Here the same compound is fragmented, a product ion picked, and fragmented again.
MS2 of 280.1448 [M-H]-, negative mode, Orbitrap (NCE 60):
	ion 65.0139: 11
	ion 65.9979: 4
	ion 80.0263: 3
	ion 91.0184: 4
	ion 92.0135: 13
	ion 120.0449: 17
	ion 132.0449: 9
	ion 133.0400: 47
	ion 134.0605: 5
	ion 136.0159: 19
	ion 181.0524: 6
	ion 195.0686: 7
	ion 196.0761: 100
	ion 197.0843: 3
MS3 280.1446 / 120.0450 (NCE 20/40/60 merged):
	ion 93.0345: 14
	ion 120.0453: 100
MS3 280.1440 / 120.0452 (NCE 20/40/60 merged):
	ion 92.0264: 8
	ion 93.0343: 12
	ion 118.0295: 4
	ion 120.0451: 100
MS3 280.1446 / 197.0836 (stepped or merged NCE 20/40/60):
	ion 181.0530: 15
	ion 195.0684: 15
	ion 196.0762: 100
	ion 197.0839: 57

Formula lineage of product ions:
C17H18N3O-, minus C10H12N2 gives C7H6NO-
C17H18N3O-, minus C10H12N2 gives C7H6NO-
C17H18N3O-, minus C4H7N2 gives C13H11NO-
1. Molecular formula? C17H19N3O
2. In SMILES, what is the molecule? c1ccc(N(CC2=NCCN2)c2ccc(C)cc2)cc1O
3. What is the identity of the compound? phentolamine
